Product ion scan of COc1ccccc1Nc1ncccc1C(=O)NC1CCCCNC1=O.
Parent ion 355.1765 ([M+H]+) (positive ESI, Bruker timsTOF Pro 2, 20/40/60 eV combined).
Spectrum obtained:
strong (>30%): 184.0642 212.0593 227.0825 355.1771
medium (5-30%): 155.0610 156.0686 244.1091
weak (<5%): 183.0559
